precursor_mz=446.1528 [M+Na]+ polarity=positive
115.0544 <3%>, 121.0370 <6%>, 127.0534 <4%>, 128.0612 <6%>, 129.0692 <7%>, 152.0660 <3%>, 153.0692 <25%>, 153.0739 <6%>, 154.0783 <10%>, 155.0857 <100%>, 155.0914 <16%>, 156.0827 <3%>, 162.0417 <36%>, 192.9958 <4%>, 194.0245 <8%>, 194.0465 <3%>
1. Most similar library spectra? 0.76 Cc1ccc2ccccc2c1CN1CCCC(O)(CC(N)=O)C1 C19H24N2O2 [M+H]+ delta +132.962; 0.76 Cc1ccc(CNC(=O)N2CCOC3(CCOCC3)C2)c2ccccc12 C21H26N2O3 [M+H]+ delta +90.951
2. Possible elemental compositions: C18H28F3N3OS2 (+2.3 ppm), C17H30ClF4NO2S (+3.3 ppm), C23H25N3O3S (+4.5 ppm), C15H30ClF3N3O3P (-7.0 ppm), C19H34ClNO3S2 (-7.8 ppm); 157 CHNOPSFCl formulas within 10 ppm
3. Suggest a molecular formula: C23H25N3O3S
4. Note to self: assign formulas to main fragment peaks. 194.0245 C7H9NNaO2S+, 155.0857 C12H11+, 129.0692 C10H9+
5. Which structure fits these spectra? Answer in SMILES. Cc1cc(NC(=O)CSCC(=O)N(C2CC2)C(C)c2cccc3ccccc23)no1
6. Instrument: Bruker timsTOF Pro 2
7. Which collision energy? 60 eV
8. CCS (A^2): 195.7
